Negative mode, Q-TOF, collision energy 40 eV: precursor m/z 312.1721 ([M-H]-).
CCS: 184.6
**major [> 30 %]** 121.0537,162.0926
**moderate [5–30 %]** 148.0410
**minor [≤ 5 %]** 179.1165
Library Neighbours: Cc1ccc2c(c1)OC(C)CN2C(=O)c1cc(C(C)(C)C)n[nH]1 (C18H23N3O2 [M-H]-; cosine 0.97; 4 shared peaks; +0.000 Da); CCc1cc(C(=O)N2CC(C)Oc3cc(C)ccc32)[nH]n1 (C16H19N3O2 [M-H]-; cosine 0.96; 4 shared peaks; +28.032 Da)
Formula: C18H23N3O2
Fragments: 162.0926 C10H12NO-, 148.0410 C8H6NO2-, 121.0537 C7H7NO-
Rdbe: 9
Groups: amide; benzene ring; pyrazole
Smiles: Cc1ccc2c(c1)OC(C)CN2C(=O)c1cc(CC(C)C)n[nH]1
